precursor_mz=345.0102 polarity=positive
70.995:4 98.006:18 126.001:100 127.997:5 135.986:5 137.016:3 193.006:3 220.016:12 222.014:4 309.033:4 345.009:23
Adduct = [M+H]+
Neutral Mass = 344.0022
Candidate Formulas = C16H9ClN2O3S (+2.0 ppm), C6H16Cl2FN4O3PS (-3.7 ppm), C14H5FN4O4S (+4.0 ppm), C12H9ClN2O8 (-5.3 ppm); 139 CHNOPSFCl formulas within 10 ppm
Formula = C16H9ClN2O3S
Fragments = 309.033 C16H9N2O3S+, 135.986 C6H2NOS+
Smiles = Cc1cc(=O)oc2cc(Oc3ncnc4ccsc34)c(Cl)cc12
Instrument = Bruker timsTOF Pro 2
Collision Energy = 40 eV
Ccs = 180.4
